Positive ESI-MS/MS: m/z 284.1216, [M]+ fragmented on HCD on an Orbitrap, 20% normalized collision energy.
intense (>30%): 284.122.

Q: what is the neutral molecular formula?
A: C16H18N3S+
